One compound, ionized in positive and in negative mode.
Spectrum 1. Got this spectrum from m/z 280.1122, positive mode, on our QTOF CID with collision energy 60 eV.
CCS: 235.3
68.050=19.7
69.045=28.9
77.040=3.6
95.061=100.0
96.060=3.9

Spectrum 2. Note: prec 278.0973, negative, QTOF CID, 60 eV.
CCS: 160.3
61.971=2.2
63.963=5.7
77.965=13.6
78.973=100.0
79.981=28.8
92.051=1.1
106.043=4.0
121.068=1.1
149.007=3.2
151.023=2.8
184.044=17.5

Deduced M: 279.1049 from 280.1122 as [M+H]+, 279.1046 from 278.0973 as [M-H]-.
Suggest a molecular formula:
C13H17N3O2S
For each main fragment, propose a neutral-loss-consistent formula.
from the [M-H]- precursor, 184.044 C8H10NO2S-; 79.981 H2NO2S-; 78.973 HNO2S-; 77.965 NO2S-; 63.963 O2S-
SMILES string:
c1c[nH]nc1C(C)NS(=O)(=O)c1ccccc1CC
